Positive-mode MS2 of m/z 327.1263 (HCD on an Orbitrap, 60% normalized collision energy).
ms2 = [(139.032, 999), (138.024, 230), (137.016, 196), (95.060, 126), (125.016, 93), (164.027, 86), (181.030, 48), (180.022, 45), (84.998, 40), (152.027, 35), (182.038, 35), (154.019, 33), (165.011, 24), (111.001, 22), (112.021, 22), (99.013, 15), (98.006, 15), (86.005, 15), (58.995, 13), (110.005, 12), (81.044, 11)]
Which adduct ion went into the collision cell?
[M+H]+
Monoisotopic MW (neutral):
326.1201
Annotated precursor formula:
C17H19N4OS+
Which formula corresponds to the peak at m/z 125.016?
C5H5N2S+
Molecular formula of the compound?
C17H18N4OS
rdbe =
11
Suggested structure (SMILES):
c1cc(C(C)C)ccc1C=NNC(=O)c1c(C)nc2sccn12
Compound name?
N'-(4-isopropylbenzylidene)-6-methylimidazo[2,1-b][1,3]thiazole-5-carbohydrazide
